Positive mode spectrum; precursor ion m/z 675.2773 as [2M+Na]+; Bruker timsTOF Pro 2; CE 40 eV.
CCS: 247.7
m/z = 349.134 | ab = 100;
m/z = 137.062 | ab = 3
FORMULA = C19H19FN2O2
